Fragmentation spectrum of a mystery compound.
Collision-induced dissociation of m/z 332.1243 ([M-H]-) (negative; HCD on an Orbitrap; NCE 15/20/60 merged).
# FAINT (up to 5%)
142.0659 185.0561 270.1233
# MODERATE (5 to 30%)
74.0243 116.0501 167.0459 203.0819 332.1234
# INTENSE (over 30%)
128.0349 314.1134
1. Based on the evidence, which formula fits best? C16H19N3O5
2. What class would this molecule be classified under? Amino acids, peptides, and analogues
3. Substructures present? carboxylic acid, amide, primary amine, benzene ring, indole
4. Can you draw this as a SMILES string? NC(CCC(=O)NC(Cc1c[nH]c2ccccc12)C(=O)O)C(=O)O
5. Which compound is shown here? Bestim
